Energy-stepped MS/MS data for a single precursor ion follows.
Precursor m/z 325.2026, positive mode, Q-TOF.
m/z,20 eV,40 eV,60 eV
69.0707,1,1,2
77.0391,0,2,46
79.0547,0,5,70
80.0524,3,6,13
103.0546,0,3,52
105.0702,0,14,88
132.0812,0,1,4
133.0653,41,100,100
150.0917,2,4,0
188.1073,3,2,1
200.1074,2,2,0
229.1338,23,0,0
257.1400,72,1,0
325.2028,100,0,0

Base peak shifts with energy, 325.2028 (C19H25N4O+) first, then 133.0653 (C9H9O+) at the top of the ramp.
Adduct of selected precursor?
[M+H]+
Peak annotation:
257.1400 C14H17N4O+, 133.0653 C9H9O+, 105.0702 C8H9+, 103.0546 C8H7+, 79.0547 C6H7+, 77.0391 C6H5+
Formula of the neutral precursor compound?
C19H24N4O
Propose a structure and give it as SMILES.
CCc1ccc(C(=O)N2CCc3nnn(C4CC(C)C4)c3C2)cc1
Putative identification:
5-(4-ethylbenzoyl)-3-(3-methylcyclobutyl)-3H,4H,5H,6H,7H-[1,2,3]triazolo[4,5-c]pyridine
